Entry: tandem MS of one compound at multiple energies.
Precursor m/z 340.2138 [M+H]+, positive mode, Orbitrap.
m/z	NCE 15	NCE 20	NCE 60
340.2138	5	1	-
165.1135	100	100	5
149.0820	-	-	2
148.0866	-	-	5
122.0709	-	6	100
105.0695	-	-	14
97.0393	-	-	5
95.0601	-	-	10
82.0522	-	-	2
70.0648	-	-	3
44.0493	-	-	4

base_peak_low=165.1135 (C8H13N4+); base_peak_high=122.0709 (C6H8N3+)
Fragments: 165.1135 C8H13N4+; 122.0709 C6H8N3+; 105.0695 C8H9+
Formula: C19H25N5O
Smiles: Cc1ccccc1CC(C)NC(=O)N1CCN(c2cnccn2)CC1
